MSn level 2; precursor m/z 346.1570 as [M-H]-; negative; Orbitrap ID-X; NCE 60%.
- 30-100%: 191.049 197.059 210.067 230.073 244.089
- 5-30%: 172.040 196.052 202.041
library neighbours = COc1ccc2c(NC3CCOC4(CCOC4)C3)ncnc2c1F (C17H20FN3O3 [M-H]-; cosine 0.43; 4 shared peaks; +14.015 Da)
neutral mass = 347.1645
candidate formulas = C18H22FN3O3 (-0.7 ppm), C13H23ClFN7O (+1.8 ppm), C11H22FN9OS (-2.7 ppm), C11H19F2N9O2 (+3.7 ppm), C13H26ClN7S (-4.7 ppm); 24 CHNOPSFCl formulas within 5 ppm
formula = C18H22FN3O3
class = Organoheterocyclic compounds > Quinolines and derivatives > Quinoline carboxylic acids
smiles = C1CCCC(Nc2cc3c(c(N)c2F)c(=O)c(C(=O)O)cn3CC)C1
